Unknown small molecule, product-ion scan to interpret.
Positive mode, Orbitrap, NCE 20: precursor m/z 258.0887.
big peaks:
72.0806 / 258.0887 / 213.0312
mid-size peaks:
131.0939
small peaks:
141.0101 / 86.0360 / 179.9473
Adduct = [M+H]+
Precursor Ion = C12H17ClNO3+
Formula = C12H16ClNO3
Rdbe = 5
Class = Phenoxyacetic acid derivatives
Groups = ester, tertiary amine, benzene ring, aryl chloride
Smiles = CN(C)CCOC(=O)COc1ccc(Cl)cc1
Name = meclofenoxate
